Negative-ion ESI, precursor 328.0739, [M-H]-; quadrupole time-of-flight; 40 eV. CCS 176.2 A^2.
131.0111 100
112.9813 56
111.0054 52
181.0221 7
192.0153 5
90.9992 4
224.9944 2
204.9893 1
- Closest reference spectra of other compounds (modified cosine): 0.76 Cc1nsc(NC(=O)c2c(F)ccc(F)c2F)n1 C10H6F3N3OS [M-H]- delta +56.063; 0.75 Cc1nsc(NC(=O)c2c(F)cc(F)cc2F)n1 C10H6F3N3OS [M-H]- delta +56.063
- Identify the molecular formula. C14H14F3N3OS
- For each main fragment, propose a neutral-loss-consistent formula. 131.0111 C6H2F3-; 111.0054 C6HF2-; 90.9992 C6F-
- Which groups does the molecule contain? amide, benzene ring, aryl fluoride
- Propose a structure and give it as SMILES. CC(C)(C)c1nnc(CNC(=O)c2ccc(F)c(F)c2F)s1
